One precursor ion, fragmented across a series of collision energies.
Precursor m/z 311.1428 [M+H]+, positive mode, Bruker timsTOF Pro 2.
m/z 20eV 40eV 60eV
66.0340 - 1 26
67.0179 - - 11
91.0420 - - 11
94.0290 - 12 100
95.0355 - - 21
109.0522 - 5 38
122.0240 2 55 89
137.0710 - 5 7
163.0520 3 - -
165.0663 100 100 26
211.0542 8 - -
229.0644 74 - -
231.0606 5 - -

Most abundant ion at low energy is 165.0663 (C8H9N2O2+); at high energy it is 94.0290 (C5H4NO+).
Q: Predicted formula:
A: C15H22N2O3S
Q: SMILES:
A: CS(=O)CCNC(=O)c1ccnc(OC2CCCCC2)c1
